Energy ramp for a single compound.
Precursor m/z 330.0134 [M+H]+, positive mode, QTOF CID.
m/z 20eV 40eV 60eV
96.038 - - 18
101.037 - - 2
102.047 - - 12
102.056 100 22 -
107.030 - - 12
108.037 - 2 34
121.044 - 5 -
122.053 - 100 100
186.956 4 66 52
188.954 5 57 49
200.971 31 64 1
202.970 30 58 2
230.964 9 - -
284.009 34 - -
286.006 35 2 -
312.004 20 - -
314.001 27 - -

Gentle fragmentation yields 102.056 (C4H8NO2+) as the main ion, while stronger fragmentation makes 122.053 (C8H7F+) the main ion.
Question: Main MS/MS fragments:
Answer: 312.004 C13H12BrFNO2+; 284.009 C12H12BrFNO+; 200.971 C8H7BrF+; 186.956 C7H5BrF+; 122.053 C8H7F+; 108.037 C7H5F+; 107.030 C7H4F+; 102.056 C4H8NO2+
Question: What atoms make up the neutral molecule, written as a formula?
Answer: C13H13BrFNO3
Question: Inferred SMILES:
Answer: C(CC(=O)NC1(C(=O)O)CC1)c1ccc(Br)cc1F
Question: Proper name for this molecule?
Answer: 1-[3-(4-bromo-2-fluorophenyl)propanamido]cyclopropane-1-carboxylic acid
